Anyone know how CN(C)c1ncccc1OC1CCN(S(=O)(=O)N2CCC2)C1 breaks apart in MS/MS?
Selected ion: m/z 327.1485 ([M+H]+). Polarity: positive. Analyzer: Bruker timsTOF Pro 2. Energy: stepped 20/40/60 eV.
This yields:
strong (>30%): 327.1493 [C14H23N4O3S+] 139.0872 [C7H11N2O+] 124.0636 [C6H8N2O+]
medium (5-30%): 96.0447 [C5H6NO+] 120.0118 [C3H6NO2S+] 270.0906 [C11H16N3O3S+] 137.0713 [C7H9N2O+]
weak (<5%): 95.0371
CCS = 167.5
